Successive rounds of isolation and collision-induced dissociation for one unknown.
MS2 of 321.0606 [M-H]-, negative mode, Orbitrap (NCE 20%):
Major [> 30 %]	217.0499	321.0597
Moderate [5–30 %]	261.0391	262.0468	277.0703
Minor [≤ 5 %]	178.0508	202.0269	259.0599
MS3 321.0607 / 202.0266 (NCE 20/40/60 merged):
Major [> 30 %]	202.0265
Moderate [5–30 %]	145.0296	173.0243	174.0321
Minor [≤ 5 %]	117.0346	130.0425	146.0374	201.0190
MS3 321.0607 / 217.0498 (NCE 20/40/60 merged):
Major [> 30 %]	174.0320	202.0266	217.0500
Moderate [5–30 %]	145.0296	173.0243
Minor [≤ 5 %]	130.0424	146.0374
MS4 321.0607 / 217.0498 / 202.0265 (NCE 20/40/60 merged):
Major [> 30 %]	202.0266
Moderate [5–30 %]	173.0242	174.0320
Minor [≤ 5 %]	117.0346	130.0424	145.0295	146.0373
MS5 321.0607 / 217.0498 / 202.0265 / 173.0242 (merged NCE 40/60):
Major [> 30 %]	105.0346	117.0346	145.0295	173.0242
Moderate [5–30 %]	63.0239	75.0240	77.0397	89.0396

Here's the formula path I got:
C15H13O8-, minus C4H7O4 gives C11H6O4-
C15H13O8-, minus C3H4O4 gives C12H9O4-, minus CH3 gives C11H6O4-, minus CHO gives C10H5O3-
FORMULA: C15H14O8
CLASS: 1-benzopyrans
SMILES: COC(=O)c1c(O)c(O)cc2oc3c(c(=O)c12)COC(C)(O)C3
